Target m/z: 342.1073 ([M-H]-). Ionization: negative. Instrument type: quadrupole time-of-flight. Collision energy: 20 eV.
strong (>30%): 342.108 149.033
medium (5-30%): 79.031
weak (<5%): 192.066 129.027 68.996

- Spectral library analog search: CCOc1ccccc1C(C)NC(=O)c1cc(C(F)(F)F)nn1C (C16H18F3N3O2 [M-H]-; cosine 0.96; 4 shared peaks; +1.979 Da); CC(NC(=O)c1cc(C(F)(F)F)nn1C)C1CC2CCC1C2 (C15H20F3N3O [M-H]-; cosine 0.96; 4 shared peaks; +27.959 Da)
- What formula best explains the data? C15H16F3N3O3
- Fragment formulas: 149.033 C5H4F3N2-
- Note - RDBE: 8
- Give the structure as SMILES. COc1ccc(CNC(=O)c2cc(C(F)(F)F)nn2C)c(OC)c1
- Compound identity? N-[(2,4-dimethoxyphenyl)methyl]-1-methyl-3-(trifluoromethyl)-1H-pyrazole-5-carboxamide
